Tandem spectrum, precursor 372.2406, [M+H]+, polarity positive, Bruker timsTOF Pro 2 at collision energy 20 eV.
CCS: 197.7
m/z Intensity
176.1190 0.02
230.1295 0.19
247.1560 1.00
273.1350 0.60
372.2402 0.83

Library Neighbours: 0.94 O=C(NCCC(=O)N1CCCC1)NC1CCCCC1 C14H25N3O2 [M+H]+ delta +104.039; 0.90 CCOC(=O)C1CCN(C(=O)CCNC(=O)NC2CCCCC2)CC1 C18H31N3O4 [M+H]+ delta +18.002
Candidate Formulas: C15H32F3N5S (+0.7 ppm), C18H34N3O3P (-1.2 ppm), C20H29N5O2 (+3.2 ppm), C16H34FNO7 (+3.8 ppm), C18H28F3N5 (+9.8 ppm); 30 CHNOPSFCl formulas within 10 ppm
Formula: C20H29N5O2
Precursor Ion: C20H30N5O2+
Fragments: 273.1350 C14H17N4O2+, 247.1560 C13H19N4O+, 230.1295 C13H16N3O+
Smiles: O=C(CCNC(=O)NC1CCCCC1)NCCCc1nc2ccccc2[nH]1
